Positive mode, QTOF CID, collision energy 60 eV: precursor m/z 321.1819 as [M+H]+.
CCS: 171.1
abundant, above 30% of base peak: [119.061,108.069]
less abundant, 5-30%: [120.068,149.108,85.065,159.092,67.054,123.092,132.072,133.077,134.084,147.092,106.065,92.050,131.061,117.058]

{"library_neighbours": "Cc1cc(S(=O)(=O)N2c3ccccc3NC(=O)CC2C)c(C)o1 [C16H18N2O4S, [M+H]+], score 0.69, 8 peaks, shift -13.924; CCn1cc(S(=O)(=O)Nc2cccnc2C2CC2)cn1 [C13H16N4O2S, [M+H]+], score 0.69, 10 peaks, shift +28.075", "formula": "C17H24N2O4", "fragments": "159.092 C10H11N2+; 149.108 C9H13N2+; 119.061 C7H7N2+; 85.065 C5H9O+; 67.054 C5H7+", "smiles": "C(C)(OCC1CCCO1)C(=O)Nc1ccccc1N(C)C(C)=O", "name": "N-[2-(N-methylacetamido)phenyl]-2-[(oxolan-2-yl)methoxy]propanamide"}
